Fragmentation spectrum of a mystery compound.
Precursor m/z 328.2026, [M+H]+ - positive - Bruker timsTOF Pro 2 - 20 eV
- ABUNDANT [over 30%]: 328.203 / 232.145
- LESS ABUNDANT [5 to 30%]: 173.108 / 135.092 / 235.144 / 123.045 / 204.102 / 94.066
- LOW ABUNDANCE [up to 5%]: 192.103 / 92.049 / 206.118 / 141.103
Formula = C19H25N3O2
Smiles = Cc1cc(C)c(C(=O)N2CCC(CN(C)Cc3cccnc3)C2)o1
